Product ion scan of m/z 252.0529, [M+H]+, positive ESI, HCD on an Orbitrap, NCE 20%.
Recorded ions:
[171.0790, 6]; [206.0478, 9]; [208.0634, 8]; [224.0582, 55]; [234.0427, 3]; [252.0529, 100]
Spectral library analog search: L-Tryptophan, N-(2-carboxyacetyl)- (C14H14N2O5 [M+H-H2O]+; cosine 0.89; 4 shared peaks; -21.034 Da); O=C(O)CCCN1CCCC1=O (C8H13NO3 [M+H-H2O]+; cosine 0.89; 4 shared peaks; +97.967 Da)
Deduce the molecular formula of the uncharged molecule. C11H10ClN3O2
What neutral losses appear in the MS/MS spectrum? CO (carbon monoxide) to 224.0582, CO2 (carbon dioxide) to 208.0634, CH2O2 (formic acid (or H2O + CO)) to 206.0478
What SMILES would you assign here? Cc1cc(C)n(-c2ccc(Cl)c(C(=O)O)n2)n1
